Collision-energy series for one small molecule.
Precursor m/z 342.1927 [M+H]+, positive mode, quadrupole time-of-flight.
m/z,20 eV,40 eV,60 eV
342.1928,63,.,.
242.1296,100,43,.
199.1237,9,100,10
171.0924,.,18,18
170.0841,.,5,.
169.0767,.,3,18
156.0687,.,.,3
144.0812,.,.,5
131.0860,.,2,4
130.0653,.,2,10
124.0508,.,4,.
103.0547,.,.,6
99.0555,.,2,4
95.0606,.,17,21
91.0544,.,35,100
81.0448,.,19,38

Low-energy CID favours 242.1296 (C14H16N3O+), whereas high-energy CID favours 91.0544 (C7H7+).
Which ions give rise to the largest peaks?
242.1296 C14H16N3O+, 199.1237 C13H15N2+, 95.0606 C5H7N2+, 91.0544 C7H7+, 81.0448 C4H5N2+
Candidate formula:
C18H23N5O2
Molecular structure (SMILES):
c1cn(CCCc2ccccc2)c(CNC(=O)N2CCNC(=O)C2)n1
Chemical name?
3-oxo-N-{[1-(3-phenylpropyl)-1H-imidazol-2-yl]methyl}piperazine-1-carboxamide
